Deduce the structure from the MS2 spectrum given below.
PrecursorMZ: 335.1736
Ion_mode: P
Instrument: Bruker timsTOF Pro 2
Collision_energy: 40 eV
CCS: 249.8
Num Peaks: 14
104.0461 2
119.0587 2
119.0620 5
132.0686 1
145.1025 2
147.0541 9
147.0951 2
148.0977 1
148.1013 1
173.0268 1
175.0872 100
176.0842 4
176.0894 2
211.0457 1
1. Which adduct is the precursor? [M+Na]+
2. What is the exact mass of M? 312.1838
3. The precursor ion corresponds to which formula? C19H24N2NaO2+
4. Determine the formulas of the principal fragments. 176.0842 C11H12O2+; 175.0872 C10H11N2O+; 119.0620 C7H7N2+
5. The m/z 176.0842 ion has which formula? C11H12O2+
6. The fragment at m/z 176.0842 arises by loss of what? C8H12N2Na
7. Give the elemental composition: C19H24N2O2
8. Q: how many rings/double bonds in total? 9
9. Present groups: amide; methoxy; aniline nitrogen; benzene ring
10. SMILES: COc1ccc(C)cc1CCNC(=O)c1ccc(N(C)C)cc1
